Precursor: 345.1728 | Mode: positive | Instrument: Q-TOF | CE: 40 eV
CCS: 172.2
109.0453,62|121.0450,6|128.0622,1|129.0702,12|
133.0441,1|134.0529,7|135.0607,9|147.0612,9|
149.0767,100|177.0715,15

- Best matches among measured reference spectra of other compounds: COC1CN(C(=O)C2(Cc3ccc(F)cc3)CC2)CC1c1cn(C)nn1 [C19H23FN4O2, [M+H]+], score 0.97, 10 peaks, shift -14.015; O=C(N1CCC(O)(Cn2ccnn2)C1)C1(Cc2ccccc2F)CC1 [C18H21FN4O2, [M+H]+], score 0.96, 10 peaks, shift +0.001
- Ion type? [M+H]+
- Exact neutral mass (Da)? 344.1649
- What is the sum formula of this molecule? C18H21FN4O2
- Main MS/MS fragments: 177.0715 C11H10FO+, 149.0767 C10H10F+, 147.0612 C10H8F+, 129.0702 C10H9+, 109.0453 C7H6F+
- What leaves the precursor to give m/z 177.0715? C7H12N4O
- Which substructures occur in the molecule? amide; benzene ring; piperidine; aryl fluoride
- Proposed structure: O=C(N1CCCC(c2nc(=O)[nH][nH]2)C1)C1(Cc2ccccc2F)CC1
